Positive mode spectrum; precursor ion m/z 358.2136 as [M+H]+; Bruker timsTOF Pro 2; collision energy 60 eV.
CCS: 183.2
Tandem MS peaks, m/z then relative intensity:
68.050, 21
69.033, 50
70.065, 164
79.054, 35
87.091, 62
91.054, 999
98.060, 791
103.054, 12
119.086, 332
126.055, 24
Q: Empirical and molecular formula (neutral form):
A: C20H27N3O3
Q: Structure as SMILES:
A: CC(C)(C(=O)N1CCN(C(=O)CN2CCCC2=O)CC1)c1ccccc1
